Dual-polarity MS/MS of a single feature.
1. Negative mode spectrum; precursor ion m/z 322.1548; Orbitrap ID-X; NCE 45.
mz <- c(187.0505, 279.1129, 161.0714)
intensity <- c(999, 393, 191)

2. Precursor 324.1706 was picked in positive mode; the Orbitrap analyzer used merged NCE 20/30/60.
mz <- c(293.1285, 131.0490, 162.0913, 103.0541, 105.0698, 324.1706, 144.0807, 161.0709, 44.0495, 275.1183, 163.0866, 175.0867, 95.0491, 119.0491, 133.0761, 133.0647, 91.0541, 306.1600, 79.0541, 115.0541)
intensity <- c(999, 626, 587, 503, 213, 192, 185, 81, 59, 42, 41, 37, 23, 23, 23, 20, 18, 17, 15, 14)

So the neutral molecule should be 323.1621 from 322.1548 as [M-H]-, 323.1633 from 324.1706 as [M+H]+.
FORMULA	C19H21N3O2
FRAGMENTS	from the [M+H]+ precursor, 293.1285 C18H17N2O2+; 162.0913 C10H12NO+; 131.0490 C9H7O+; 105.0698 C8H9+; 103.0541 C8H7+
SMILES	CNCCc1ccccc1C(=O)Nc1ccc2c(c1)CCC(=O)N2
